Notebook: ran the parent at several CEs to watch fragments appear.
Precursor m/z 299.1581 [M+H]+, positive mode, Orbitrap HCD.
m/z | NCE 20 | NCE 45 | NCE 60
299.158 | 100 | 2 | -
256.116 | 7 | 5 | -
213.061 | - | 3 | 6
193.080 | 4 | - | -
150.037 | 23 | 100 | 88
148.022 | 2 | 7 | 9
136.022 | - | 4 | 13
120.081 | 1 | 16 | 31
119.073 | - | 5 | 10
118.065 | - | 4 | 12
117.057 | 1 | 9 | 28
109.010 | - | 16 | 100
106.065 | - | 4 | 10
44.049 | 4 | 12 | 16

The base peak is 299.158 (C18H23N2S+) when the collision energy is low and 109.010 (C6H5S+) when it is high.
- Which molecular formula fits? C18H22N2S
- Into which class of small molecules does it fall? Diazinanes / Piperazines
- Any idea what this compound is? Vortioxetine
- Output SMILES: Cc1ccc(Sc2ccccc2N2CCNCC2)c(C)c1
